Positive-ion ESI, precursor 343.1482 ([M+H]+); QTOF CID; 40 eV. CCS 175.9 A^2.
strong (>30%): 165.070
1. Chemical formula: C19H22N2O2S
2. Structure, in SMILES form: CCS(=O)(=O)N1CCN(C2c3ccccc3-c3ccccc32)CC1
